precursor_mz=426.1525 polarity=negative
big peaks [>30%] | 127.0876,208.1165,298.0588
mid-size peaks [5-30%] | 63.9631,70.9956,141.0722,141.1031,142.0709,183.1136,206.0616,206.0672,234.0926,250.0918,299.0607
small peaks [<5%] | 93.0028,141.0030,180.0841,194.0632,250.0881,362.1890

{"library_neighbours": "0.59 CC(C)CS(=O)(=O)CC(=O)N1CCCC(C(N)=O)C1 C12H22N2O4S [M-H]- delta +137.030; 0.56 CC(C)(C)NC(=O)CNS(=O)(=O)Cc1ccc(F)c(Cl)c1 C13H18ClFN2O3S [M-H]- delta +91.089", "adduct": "[M-H]-", "candidate_formulas": "C19H29N3O4S2 (-0.4 ppm), C10H26ClF3N9O2P (+2.4 ppm), C13H25F4N3O8 (+4.7 ppm); 160 CHNOPSFCl formulas within 10 ppm", "formula": "C19H29N3O4S2", "fragments": "298.0588 C13H16NO3S2-, 183.1136 C9H15N2O2-, 180.0841 C10H14NS-, 141.1031 C7H13N2O-, 127.0876 C6H11N2O-, 63.9631 O2S-", "rdbe": "7", "smiles": "C1(c2nc(CS(=O)(=O)C(C)C(=O)N3CCN(C(C)=O)CC3)cs2)CCCCC1", "instrument": "Bruker timsTOF Pro 2", "collision_energy": "40 eV", "ccs": "201.5"}
